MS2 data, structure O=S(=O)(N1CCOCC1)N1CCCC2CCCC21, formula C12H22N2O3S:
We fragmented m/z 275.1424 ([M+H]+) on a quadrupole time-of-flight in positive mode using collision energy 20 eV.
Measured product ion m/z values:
84.0448;9% C4H6NO+ / 96.0815;5% C6H10N+ / 107.0857;10% C8H11+ / 109.1020;53% C8H13+ / 124.1132;24% C8H14N+ / 179.0489;44% C5H11N2O3S+ / 188.0750;11% C8H14NO2S+ / 275.1429;100% C12H23N2O3S+
